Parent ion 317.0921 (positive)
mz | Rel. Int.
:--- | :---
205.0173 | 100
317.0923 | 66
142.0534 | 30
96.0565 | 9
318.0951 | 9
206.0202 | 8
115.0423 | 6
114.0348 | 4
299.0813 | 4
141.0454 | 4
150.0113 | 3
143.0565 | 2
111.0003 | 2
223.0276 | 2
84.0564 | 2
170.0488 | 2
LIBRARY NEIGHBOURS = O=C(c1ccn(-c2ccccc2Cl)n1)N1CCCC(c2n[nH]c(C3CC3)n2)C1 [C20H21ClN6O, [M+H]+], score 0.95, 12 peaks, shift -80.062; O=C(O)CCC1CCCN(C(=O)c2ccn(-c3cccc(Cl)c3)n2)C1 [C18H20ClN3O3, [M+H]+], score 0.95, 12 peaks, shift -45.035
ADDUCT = [M+H]+
NEUTRAL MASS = 316.0839
FORMULA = C14H13ClN6O
PRECURSOR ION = C14H14ClN6O+
SMILES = Cn1cnnc1CNC(=O)c1ccn(-c2ccccc2Cl)n1
INSTRUMENT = Bruker timsTOF Pro 2
COLLISION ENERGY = 20/40/60 eV combined
CCS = 177.7
